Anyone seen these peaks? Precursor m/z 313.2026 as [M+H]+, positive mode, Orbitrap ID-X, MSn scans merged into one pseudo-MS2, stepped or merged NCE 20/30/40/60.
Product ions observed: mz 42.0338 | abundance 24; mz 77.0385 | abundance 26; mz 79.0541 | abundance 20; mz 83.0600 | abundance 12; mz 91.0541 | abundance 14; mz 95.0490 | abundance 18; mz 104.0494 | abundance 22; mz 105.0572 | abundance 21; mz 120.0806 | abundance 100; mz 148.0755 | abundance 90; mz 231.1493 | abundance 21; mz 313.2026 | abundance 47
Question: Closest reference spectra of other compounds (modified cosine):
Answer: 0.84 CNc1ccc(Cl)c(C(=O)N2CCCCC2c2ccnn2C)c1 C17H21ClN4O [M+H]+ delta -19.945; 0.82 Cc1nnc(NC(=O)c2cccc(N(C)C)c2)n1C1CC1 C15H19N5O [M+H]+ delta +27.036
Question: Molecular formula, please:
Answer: C18H24N4O
Question: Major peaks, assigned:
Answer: 148.0755 C9H10NO+; 120.0806 C8H10N+; 77.0385 C6H5+
Question: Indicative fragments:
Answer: 77.0385 = phenyl
Question: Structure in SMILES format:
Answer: n1(C)nccc1C1CCCCN1C(=O)c1cccc(N(C)C)c1
